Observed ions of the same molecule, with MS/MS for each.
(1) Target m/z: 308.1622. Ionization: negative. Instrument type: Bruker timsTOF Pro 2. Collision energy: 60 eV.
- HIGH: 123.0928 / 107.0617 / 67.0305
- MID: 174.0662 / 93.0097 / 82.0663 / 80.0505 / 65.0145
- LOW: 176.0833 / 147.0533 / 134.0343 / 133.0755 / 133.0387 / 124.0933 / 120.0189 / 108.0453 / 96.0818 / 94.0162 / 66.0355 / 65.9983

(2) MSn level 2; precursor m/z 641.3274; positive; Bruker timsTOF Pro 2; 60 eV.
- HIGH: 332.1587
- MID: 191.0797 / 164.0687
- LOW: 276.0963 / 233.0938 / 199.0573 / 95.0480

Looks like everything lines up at 309.1695 from 308.1622 as [M-H]-, 309.1691 from 641.3274 as [2M+Na]+ neutral.
Formula	C15H23N3O4
Fragments	from the [M-H]- precursor, 174.0662 C9H8N3O-, 123.0928 C7H11N2-, 107.0617 C6H7N2-, 93.0097 C4HN2O-, 67.0305 C3H3N2-
Name	2-[1-(1-tert-butyl-1H-pyrazole-4-carbonyl)-4-methoxypyrrolidin-2-yl]acetic acid
Smiles	COC1CC(CC(=O)O)N(C(=O)c2cnn(C(C)(C)C)c2)C1
